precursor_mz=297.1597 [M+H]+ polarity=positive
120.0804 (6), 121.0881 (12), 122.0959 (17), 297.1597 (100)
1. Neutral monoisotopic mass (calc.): 296.1525
2. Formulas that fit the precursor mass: C18H20N2O2 (-0.2 ppm), C10H24N4O4S (+2.0 ppm), C12H26Cl2N4 (-3.5 ppm); 12 CHNOPSFCl formulas within 5 ppm
3. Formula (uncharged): C18H20N2O2
4. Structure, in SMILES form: COc1ccc2c(c1)CCN2C(=O)C(C)(C)c1cccnc1
5. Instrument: Orbitrap ID-X
6. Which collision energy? NCE 20%
